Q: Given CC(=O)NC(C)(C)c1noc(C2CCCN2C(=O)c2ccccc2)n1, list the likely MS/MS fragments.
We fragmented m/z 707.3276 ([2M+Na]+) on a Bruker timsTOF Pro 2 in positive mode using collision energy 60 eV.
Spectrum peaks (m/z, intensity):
Abundant (over 30%): 365.1588. Less abundant (5 to 30%): 224.0682 / 266.0898. Low abundance (up to 5%): 169.0372.
CCS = 255.9
